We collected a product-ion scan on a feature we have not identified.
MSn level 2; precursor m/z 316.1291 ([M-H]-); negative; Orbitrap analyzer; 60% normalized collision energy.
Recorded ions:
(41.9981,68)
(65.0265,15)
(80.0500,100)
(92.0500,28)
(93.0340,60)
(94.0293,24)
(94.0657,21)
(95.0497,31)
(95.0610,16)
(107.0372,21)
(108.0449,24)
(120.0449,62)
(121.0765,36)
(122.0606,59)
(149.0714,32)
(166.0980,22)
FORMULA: C16H19N3O4
SMILES: C(=O)(O)C1c2ccoc2CCN1C(=O)CCc1cn(C)nc1C
